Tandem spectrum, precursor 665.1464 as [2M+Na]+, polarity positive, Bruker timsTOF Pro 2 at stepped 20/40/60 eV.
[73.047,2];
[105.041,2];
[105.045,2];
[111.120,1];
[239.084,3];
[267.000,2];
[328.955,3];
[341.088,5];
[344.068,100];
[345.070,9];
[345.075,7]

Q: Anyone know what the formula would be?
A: C14H15N3O4S
Q: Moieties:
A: carboxylic acid, aniline nitrogen, sulfonamide, benzene ring, imidazole
Q: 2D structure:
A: Cc1ncc(S(=O)(=O)N2CC(CC(=O)O)c3ccccc32)[nH]1
